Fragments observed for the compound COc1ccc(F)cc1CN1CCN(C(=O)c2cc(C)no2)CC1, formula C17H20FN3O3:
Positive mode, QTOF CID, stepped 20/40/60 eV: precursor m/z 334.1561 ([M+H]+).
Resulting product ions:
83.0296=15
91.0545=2
109.0454=92
111.0606=10
139.0559=100
334.1567=20
CCS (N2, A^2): 181.4
